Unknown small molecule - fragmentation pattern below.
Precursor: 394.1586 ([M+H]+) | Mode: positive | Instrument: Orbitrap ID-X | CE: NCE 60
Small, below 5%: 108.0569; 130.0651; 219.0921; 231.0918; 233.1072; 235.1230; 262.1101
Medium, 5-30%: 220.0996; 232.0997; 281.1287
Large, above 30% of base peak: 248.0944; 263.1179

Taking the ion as [M+H]+, the neutral mass is 394.1586 - 1.0073 = 393.1513 Da.
Entry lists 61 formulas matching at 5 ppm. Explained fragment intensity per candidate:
C15H28F4NO2PS -0.3 ppm, 97%
C22H23N3O2S +0.6 ppm, 100%
C14H24F5N3O2S +1.0 ppm, 98%
C17H24ClN7S +2.7 ppm, 86%
C17H18F3N7O -3.0 ppm, 93%
Preferred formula C22H23N3O2S -- +0.6 ppm, RDBE 13, strongest fragment support.
So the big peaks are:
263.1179 C17H15N2O+, loss of C5H9NOS
248.0944 C16H12N2O+, loss of C6H12NOS
232.0997 C16H12N2+, loss of C6H12NO2S
220.0996 C15H12N2+, loss of C7H12NO2S
Parts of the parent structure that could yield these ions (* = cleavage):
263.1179 *c1cc(Nc2cccc(OC)c2)c2cc(C)ccc2n1
232.0997 *c1cccc(Nc2cc(*)nc3ccc(C)cc23)c1
Solution: N-(3-METHOXYPHENYL)-6-METHYL-2-(THIOMORPHOLINE-4-CARBONYL)QUINOLIN-4-AMINE (C22H23N3O2S), SMILES COc1cccc(Nc2cc(C(=O)N3CCSCC3)nc3ccc(C)cc23)c1.
